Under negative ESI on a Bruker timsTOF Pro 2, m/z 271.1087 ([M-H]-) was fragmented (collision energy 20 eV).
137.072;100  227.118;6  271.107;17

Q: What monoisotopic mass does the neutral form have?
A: 272.1161
Q: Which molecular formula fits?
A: C15H16N2O3
Q: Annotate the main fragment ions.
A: 227.118 C14H15N2O-; 137.072 C7H9N2O-
Q: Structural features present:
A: carboxylic acid, benzene ring, pyrimidine
Q: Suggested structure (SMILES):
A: n1cn(Cc2cccc(C(=O)O)c2)c(=O)cc1C(C)C
